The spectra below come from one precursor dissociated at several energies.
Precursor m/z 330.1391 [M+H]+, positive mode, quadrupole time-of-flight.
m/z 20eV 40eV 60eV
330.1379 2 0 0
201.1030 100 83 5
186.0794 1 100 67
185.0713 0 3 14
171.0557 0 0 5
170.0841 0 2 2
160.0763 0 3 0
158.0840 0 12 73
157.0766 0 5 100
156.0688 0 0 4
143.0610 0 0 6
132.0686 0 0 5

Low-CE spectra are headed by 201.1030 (C12H13N2O+); high-CE spectra are headed by 157.0766 (C10H9N2+).
Q: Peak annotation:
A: 201.1030 C12H13N2O+, 185.0713 C11H9N2O+, 158.0840 C10H10N2+, 157.0766 C10H9N2+
Q: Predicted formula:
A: C16H19N5OS
Q: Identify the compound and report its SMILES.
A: CCc1nsc(NC(c2cccc(OC)c2)c2nccn2C)n1
